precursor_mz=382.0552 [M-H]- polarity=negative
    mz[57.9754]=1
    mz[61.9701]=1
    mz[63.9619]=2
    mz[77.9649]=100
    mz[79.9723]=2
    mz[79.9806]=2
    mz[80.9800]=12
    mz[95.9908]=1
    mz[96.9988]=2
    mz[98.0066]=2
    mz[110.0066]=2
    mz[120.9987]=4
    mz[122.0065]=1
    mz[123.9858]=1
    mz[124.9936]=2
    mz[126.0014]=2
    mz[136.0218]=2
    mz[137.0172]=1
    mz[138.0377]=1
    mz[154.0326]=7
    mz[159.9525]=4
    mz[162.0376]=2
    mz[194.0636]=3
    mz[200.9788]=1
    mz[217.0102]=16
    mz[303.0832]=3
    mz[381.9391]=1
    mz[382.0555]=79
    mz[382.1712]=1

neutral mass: 383.0643
formula: C12H21N3O5S3
fragments: 217.0102 C7H9N2O2S2-; 159.9525 C4H2NO2S2-; 80.9800 C4HS-; 77.9649 NO2S-
class: Organoheterocyclic compounds > Thienothiazines
smiles: CCNC1CN(CCCOC)S(=O)(=O)c2sc(S(N)(=O)=O)cc21
name: Brinzolamide
instrument: Orbitrap ID-X, MSn scans merged into one pseudo-MS2
collision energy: stepped or merged NCE 20/40/45/60
